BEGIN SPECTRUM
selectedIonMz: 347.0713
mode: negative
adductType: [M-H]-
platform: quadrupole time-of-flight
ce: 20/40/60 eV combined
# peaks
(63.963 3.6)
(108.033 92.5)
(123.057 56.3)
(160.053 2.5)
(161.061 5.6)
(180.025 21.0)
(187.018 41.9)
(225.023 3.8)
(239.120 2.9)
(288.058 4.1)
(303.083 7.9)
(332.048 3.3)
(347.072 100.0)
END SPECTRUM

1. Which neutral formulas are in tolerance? C11H19F2O8P (0.0 ppm), C16H16N2O5S (+1.7 ppm), C9H10F6N6O2 (+4.7 ppm), C16H13FN2O6 (+8.1 ppm), C9H16F4N6S2 (-8.1 ppm); 112 CHNOPSFCl formulas within 10 ppm
2. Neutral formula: C16H16N2O5S
3. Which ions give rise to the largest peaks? 303.083 C15H15N2O3S-; 187.018 C6H7N2O3S-; 180.025 C9H8O2S-; 123.057 C6H7N2O-; 108.033 C5H4N2O-
4. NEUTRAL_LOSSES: CO2 (carbon dioxide) to 303.083
5. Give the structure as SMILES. COc1ccc(NS(=O)(=O)c2cc(C(=O)O)cc3c2CCC3)cn1
